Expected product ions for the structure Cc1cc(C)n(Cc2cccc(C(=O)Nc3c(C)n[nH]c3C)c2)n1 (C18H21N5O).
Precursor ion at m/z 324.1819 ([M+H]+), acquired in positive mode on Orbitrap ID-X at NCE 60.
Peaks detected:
+++ (over 30%): 136.0501 [C6H6N3O+] 119.0486 [C8H7O+] 118.0408 90.0459 [C7H6+] 69.0443 68.0127
++ (5 to 30%): 124.0863 109.0755 [C6H9N2+] 109.0643 105.0694 91.0538 [C7H7+] 89.0381 [C7H5+] 42.0336
+ (up to 5%): 172.0753 65.0382
